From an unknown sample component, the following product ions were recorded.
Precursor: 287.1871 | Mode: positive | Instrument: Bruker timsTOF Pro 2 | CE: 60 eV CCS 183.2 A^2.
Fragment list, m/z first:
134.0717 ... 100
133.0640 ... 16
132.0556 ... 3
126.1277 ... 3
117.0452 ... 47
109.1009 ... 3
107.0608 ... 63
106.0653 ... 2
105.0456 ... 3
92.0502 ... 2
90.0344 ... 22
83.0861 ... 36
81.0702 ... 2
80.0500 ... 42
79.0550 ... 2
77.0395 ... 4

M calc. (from [M+H]+): 287.1871 - 1.0073 = 286.1798 Da
Within 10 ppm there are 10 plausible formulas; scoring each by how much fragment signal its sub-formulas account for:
C16H22N4O +1.6 ppm, 100%
C13H23FN4O2 -2.4 ppm, 45%
C14H27N2O2P -4.2 ppm, 74%
C15H27ClN2O -4.8 ppm, 25%
C9H19FN10 +7.0 ppm, 86%
Best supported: C16H22N4O, mass error +1.6 ppm, RDBE 8.
Fragment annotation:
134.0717 C7H8N3+, loss of C9H15NO
133.0640 C9H9O+, loss of C7H14N4
132.0556 C7H6N3+, loss of C9H17NO
126.1277 C8H16N+, loss of C8H7N3O
117.0452 C7H5N2+, loss of C9H18N2O
107.0608 C6H7N2+, loss of C10H16N2O
83.0861 C6H11+, loss of C10H12N4O
80.0500 C5H6N+, loss of C11H17N3O
77.0395 C6H5+, loss of C10H18N4O; phenyl
Substructures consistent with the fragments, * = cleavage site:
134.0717 *Nc1ccc2c[nH]nc2c1
132.0556 *Nc1ccc2c[nH]nc2c1
126.1277 *C(N)CC1CCCCC1
117.0452 *c1ccc2c[nH]nc2c1
Note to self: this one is NC(CC1CCCCC1)C(=O)Nc1ccc2c[nH]nc2c1, C16H22N4O.
